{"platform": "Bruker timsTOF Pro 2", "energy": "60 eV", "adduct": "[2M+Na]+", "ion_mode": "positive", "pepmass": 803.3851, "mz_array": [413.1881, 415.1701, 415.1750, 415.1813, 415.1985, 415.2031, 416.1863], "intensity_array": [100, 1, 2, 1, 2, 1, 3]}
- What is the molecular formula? C21H30N2O3S
